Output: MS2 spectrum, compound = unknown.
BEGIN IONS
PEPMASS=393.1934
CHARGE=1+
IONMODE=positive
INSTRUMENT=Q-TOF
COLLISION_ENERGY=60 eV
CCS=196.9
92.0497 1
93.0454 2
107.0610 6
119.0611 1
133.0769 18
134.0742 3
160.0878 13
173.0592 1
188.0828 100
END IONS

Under [M+H]+, neutral M equals 393.1934 - 1.0073 = 392.1861 Da.
Considering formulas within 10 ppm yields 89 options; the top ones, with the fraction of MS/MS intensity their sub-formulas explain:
C19H25FN4O4 +0.4 ppm, 100%
C20H29N2O4P -0.9 ppm, 100%
C21H29ClN2O3 -1.4 ppm, 100%
C22H24N4O3 +3.3 ppm, 100%
Parsimony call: C22H24N4O3 (+3.3 ppm, RDBE 13) beats C19H25FN4O4, which covers the fragments equally but needs more heteroatom kinds.
Diagnostic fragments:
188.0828 C10H10N3O+, loss of C12H15NO2
160.0878 C9H10N3+, loss of C13H15NO3
Proposed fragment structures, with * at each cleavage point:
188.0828 *C(=O)c1c(C)nn2c(C)cc(C)nc12
160.0878 *c1c(C)nn2c(C)cc(C)nc12
What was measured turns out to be c1(C(=O)N2CCC(C(=O)O)(c3ccccc3)CC2)c(C)nn2c(C)cc(C)nc12, i.e. C22H24N4O3.
